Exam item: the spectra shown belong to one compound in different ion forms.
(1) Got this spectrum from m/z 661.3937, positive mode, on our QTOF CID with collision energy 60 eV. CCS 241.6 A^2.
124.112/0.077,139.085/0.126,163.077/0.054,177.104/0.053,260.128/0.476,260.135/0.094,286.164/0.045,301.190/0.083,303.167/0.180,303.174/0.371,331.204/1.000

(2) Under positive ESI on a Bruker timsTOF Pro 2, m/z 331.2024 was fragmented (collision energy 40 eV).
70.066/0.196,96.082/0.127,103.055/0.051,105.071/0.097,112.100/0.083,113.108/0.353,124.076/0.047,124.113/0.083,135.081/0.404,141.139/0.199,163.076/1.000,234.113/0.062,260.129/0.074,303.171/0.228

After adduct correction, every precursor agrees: 330.1932 from 661.3937 as [2M+H]+, 330.1951 from 331.2024 as [M+H]+.
Formula: C19H26N2O3
Exercise: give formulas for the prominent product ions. from the [M+H]+ precursor, 303.171 C17H23N2O3+; 163.076 C10H11O2+; 141.139 C8H17N2+; 135.081 C9H11O+; 113.108 C6H13N2+
Elucidated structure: COc1ccc2c(c1)CC(C(=O)N1CCC(N3CCCC3)C1)CO2
